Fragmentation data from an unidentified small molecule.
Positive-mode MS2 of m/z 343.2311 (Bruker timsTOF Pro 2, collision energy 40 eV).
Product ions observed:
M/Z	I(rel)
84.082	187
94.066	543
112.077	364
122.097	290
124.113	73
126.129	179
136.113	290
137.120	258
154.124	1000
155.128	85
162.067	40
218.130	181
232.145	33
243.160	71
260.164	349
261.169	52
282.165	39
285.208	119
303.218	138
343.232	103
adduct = [M+H]+
neutral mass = 342.2231
precursor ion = C17H29F2N4O+
fragments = 260.164 C14H20N4O+; 218.130 C12H16N3O+; 154.124 C9H16NO+; 112.077 C6H10NO+; 84.082 C5H10N+
formula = C17H28F2N4O
rdbe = 5
smiles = CC(C)Cn1cc(NC(=O)C2CCN(C(C)C)CC2)c(C(F)F)n1
